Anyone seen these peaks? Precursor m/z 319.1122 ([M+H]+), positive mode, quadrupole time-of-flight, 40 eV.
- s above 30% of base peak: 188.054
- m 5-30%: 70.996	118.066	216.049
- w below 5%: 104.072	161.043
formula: C16H18N2O3S
groups: ester; amide; methoxy; benzene ring; thiazole
smiles: COC(=O)CN(C)C(=O)Cc1csc(-c2cccc(C)c2)n1
